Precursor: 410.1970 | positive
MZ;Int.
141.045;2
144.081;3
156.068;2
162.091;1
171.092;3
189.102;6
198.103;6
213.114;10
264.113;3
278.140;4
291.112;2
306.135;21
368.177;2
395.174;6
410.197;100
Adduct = [M+H]+
Formula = C25H23N5O
Smiles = CCc1ccc2nc(Nc3ncc4c(n3)CC(c3ccccc3)CC4=O)nc(C)c2c1
Instrument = Orbitrap ID-X, MSn scans merged into one pseudo-MS2
Collision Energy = stepped or merged NCE 15/20/40/60/75
